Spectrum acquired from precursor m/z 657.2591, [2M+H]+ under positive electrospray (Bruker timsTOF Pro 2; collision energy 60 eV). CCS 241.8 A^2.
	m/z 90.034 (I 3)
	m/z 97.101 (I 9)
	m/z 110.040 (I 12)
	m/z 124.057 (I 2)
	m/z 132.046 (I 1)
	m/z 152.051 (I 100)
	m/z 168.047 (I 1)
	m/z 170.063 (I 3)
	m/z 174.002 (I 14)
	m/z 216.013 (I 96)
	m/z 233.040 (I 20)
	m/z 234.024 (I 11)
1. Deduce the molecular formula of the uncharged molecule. C15H21FN2O3S
2. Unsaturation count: 6
3. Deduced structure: CC(=O)Nc1cc(S(=O)(=O)NC2CCC(C)CC2)ccc1F
4. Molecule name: N-(2-fluoro-5-{[(1r,4r)-4-methylcyclohexyl]sulfamoyl}phenyl)acetamide
